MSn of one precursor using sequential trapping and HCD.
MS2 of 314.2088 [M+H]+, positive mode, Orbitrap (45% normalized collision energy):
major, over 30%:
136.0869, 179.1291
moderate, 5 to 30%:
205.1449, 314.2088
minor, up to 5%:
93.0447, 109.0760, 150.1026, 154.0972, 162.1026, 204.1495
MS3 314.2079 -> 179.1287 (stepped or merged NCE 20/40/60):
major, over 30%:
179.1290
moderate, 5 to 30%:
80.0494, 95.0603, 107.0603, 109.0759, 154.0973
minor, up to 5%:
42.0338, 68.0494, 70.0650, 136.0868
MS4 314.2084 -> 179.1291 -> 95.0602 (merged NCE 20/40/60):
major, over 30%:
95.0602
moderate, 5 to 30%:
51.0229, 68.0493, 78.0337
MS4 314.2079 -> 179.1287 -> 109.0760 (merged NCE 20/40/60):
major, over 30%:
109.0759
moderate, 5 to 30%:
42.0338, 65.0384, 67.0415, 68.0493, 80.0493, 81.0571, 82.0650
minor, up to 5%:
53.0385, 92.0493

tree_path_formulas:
C16H24N7+ -(C7H9N3)-> C9H15N4+ -(C4H8N2)-> C5H7N2+
1. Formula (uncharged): C16H23N7
2. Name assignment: N,N,6-trimethyl-2-[4-(3-methylpyrazin-2-yl)piperazin-1-yl]pyrimidin-4-amine
3. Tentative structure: Cc1cc(N(C)C)nc(N2CCN(c3nccnc3C)CC2)n1
